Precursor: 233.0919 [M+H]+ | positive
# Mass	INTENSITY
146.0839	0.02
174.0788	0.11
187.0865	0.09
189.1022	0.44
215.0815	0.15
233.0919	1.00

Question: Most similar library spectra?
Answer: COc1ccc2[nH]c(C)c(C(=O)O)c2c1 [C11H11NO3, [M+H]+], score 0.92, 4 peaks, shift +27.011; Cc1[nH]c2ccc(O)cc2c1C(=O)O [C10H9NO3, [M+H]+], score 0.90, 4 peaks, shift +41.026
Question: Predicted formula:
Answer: C12H12N2O3
Question: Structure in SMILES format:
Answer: COc1ccc(-n2nc(C(=O)O)cc2C)cc1
Question: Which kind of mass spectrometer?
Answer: Orbitrap ID-X
Question: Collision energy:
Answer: NCE 20
